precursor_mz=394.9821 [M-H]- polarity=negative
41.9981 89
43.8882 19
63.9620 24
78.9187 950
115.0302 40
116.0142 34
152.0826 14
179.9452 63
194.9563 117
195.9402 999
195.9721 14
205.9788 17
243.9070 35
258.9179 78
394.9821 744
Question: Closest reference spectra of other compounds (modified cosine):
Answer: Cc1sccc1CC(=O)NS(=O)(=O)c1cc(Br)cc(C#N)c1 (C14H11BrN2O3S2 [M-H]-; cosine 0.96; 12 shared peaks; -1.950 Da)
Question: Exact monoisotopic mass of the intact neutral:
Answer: 395.9892
Question: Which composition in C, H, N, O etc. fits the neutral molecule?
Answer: C14H13BrN4O3S
Question: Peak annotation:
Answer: 258.9179 C7H4BrN2O2S-; 243.9070 C7H3BrNO2S-; 179.9452 C7H3BrN-; 78.9187 Br-; 41.9981 CNO-
Question: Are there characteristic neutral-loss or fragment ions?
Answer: 78.9187 = bromide, 41.9981 = cyanate
Question: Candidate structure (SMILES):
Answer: Cc1c(CC(=O)NS(=O)(=O)c2cc(Br)cc(C#N)c2)cnn1C
Question: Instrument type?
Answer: Orbitrap ID-X, MSn scans merged into one pseudo-MS2
Question: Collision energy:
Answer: NCE 20/40/45/60 merged
